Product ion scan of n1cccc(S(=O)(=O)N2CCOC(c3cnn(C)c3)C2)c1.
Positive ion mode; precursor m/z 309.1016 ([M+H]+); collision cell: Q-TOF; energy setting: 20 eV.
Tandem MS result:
|m/z (Th)|intensity|
|-----|-----|
|167.1058|100.0|
|309.1022|66.0|
|185.0383|18.3|
|166.0981|14.8|
|83.0605|11.1|
|227.0486|9.3|
|125.0715|7.6|
|164.0824|7.2|
CCS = 169.8
